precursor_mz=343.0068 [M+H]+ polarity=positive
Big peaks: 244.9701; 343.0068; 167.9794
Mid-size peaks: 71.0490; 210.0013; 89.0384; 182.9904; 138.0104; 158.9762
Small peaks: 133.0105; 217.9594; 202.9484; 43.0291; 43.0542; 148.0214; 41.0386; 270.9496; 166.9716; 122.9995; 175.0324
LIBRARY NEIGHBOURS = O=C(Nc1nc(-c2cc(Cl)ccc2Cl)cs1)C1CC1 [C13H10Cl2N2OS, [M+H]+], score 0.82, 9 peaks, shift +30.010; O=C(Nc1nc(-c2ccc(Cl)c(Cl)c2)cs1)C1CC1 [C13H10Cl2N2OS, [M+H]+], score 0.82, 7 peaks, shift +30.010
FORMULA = C14H12Cl2N2O2S
FRAGMENTS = 244.9701 C9H7Cl2N2S+, 71.0490 C4H7O+
SMILES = O=C(Nc1nc(-c2ccc(Cl)cc2Cl)cs1)C1CCCO1
NAME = N-[4-(2,4-dichlorophenyl)-1,3-thiazol-2-yl]tetrahydro-2-furancarboxamide
INSTRUMENT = Orbitrap ID-X, MSn scans merged into one pseudo-MS2
COLLISION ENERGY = stepped or merged NCE 20/30/40/60
